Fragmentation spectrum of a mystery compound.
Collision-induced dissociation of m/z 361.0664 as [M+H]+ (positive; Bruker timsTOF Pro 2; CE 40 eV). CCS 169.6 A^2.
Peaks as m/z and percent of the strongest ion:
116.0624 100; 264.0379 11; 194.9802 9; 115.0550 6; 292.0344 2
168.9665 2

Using [M+H]+, the arithmetic 361.0664 - 1.0073 gives 360.0591 Da for M.
The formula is C16H17BrN4O (+1.5 ppm, RDBE 10).
With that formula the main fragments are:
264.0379 C13H15BrN+, loss of C3H3N3O
194.9802 C9H8Br+, loss of C7H10N4O
116.0624 C9H8+, loss of C7H10BrN4O
115.0550 C9H7+, loss of C7H11BrN4O
It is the C16H17BrN4O compound drawn as c1cc(C2(C(=O)N3CCC(n4cncn4)C3)CC2)ccc1Br.
